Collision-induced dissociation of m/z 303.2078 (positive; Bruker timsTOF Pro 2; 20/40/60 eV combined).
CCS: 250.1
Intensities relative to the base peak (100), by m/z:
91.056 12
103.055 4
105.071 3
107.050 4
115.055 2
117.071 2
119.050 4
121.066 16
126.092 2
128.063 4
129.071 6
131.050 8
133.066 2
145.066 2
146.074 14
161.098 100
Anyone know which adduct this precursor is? [M+H]+. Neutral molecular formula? C18H26N2O2. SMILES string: O(C)c1ccc(C(NC(=O)N(C(C)C)C2CC2)C2CC2)cc1.
